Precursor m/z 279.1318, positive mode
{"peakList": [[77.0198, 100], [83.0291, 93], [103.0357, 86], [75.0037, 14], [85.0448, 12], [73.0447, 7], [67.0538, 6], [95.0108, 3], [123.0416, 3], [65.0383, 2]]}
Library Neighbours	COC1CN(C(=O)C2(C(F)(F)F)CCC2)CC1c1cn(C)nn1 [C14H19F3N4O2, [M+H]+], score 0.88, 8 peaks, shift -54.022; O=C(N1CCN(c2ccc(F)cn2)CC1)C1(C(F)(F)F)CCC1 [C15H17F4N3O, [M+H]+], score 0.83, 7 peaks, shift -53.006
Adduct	[M+H]+
Formula	C12H17F3N2O2
Fragments	103.0357 C5H5F2+, 85.0448 C5H6F+, 83.0291 C5H4F+, 77.0198 C3H3F2+, 75.0037 C3HF2+
Groups	amide, trifluoromethyl
Smiles	NC(=O)C1CCC(NC(=O)C2(C(F)(F)F)CCC2)C1
Instrument	Bruker timsTOF Pro 2
Collision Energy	60 eV
Ccs	157.1
